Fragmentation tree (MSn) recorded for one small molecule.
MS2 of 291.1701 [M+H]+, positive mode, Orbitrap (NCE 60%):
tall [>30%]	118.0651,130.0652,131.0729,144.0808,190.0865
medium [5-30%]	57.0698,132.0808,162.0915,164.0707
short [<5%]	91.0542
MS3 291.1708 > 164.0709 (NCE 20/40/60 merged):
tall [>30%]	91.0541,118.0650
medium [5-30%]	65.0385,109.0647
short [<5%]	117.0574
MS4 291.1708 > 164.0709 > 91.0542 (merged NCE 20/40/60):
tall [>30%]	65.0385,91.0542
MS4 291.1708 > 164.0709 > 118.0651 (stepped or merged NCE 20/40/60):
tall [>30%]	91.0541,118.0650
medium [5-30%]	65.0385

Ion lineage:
C16H23N2O3+ -(C7H13NO)-> C9H10NO2+ -(C2H3NO2)-> C7H7+
C16H23N2O3+ -(C7H13NO)-> C9H10NO2+ -(CH2O2)-> C8H8N+
1. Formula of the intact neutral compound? C16H22N2O3
2. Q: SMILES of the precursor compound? CC(C)(C)OC(=O)CN1C(=O)C(N)CCc2ccccc21
